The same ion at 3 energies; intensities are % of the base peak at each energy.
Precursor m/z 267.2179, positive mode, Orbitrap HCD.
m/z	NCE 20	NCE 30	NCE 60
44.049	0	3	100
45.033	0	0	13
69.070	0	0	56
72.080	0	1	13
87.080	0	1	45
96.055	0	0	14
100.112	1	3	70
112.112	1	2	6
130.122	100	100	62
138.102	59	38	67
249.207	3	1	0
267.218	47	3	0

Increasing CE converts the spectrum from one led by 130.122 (C7H16NO+) to one led by 44.049 (C2H6N+).
{"adduct": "[M+H]+", "fragments": "138.102 C7H12N3+, 130.122 C7H16NO+, 100.112 C6H14N+, 96.055 C4H6N3+, 87.080 C5H11O+, 72.080 C4H10N+, 69.070 C5H9+, 45.033 C2H5O+", "formula": "C14H26N4O", "smiles": "CC(N(C)Cc1nnc2n1CCCCC2)C(C)(C)O"}
